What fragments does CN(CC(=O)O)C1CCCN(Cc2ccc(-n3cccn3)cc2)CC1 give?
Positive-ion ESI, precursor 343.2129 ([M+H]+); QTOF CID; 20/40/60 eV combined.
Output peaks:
strong (>30%): 157.077 254.166
medium (5-30%): 128.063 130.066
weak (<5%): 103.055 127.055 343.214
Collision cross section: 180.9
